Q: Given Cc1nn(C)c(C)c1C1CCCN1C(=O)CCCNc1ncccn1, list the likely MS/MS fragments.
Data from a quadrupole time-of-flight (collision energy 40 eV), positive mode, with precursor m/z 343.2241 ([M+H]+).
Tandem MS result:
+++ (>30%): 164.083 [C8H10N3O+]
++ (5-30%): 96.056 [C4H6N3+]	136.087 [C7H10N3+]	146.072 [C8H8N3+]	163.124 [C10H15N2+]
+ (<5%): 70.065 [C4H8N+]	108.057 [C5H6N3+]	180.150 [C10H18N3+]
CCS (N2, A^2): 184.2
